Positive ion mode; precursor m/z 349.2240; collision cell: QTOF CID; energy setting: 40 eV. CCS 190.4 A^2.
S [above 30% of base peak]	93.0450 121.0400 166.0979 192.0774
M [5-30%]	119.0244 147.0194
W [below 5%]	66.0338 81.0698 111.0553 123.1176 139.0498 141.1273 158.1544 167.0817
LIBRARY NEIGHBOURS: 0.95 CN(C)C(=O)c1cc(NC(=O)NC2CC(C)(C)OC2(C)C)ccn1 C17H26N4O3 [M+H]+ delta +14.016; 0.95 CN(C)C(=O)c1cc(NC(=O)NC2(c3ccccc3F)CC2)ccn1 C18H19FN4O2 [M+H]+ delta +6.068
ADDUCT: [M+H]+
FORMULA: C18H28N4O3
SMILES: CC(C)C1OCCCC1CNC(=O)Nc1ccnc(C(=O)N(C)C)c1
